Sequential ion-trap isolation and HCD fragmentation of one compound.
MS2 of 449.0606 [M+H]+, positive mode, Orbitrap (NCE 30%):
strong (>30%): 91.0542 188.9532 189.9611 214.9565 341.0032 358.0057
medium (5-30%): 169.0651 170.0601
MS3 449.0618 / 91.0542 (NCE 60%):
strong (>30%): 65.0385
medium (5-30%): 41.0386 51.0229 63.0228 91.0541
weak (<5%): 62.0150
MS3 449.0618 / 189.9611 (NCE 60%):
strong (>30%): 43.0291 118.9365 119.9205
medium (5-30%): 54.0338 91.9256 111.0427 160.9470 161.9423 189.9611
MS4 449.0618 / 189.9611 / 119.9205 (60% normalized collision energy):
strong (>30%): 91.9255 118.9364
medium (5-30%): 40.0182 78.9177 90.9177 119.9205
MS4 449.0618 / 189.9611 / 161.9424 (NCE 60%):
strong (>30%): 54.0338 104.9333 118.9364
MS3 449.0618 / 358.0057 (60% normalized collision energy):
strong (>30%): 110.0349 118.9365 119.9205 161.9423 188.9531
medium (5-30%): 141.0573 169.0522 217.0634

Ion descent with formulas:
C22H18BrN4O2+, minus C15H11BrN4O2 gives C7H7+
C22H18BrN4O2+, minus C18H13NO gives C4H5BrN3O+, minus CH2N gives C3H3BrN2O+
C22H18BrN4O2+, minus C7H7 gives C15H11BrN4O2+
Which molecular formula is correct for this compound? C22H17BrN4O2
Translate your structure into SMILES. c1cccc(COc2ccc3ccccc3c2C=NNc2cn[nH]c(=O)c2Br)c1
